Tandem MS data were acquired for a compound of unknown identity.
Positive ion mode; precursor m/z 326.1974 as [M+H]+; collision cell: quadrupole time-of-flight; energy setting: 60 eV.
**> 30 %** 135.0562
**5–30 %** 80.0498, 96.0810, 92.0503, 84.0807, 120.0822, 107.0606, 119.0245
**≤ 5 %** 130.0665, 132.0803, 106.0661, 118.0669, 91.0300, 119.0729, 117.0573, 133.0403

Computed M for [M+H]+: 326.1974 - 1.0073 = 325.1901
Candidates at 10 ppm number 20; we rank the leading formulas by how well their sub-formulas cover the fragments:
C18H23N5O -0.4 ppm, 99%
C15H24FN5O2 -3.9 ppm, 99%
C16H28N3O2P -5.5 ppm, 99%
C17H28ClN3O -6.0 ppm, 92%
Fragment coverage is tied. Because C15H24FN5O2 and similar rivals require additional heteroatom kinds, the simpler C18H23N5O is chosen (-0.4 ppm; RDBE 10).
Which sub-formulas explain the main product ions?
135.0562 C7H7N2O+, loss of C11H17N3
130.0665 C9H8N+, loss of C9H16N4O
120.0822 C8H10N+, loss of C10H14N4O
119.0245 C6H3N2O+, loss of C12H21N3
107.0606 C6H7N2+, loss of C12H17N3O
96.0810 C6H10N+, loss of C12H14N4O
92.0503 C6H6N+, loss of C12H18N4O
84.0807 C5H10N+, loss of C13H14N4O
80.0498 C5H6N+, loss of C13H18N4O
Fragment-to-structure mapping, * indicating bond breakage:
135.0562 *C(=O)Nc1ccc(C)nc1
119.0245 *C(=O)Nc1ccc(*)nc1
107.0606 *Nc1ccc(C)nc1
96.0810 *CC1CCN(C)C1*
Conclusion: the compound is c1ncccc1C1C(CNC(=O)Nc2ccc(C)nc2)CCN1C, formula C18H23N5O.
